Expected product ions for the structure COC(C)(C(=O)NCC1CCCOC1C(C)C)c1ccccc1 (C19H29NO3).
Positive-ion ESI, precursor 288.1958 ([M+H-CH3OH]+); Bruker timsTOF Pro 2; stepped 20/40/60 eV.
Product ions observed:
288.1962:166[C18H26NO2+] 260.2015:294[C17H26NO+] 148.0758:287[C9H10NO+] 131.0497:130[C9H7O+] 120.0813:200[C8H10N+] 103.0546:999[C8H7+] 81.0704:167[C6H9+] 77.0391:175[C6H5+]
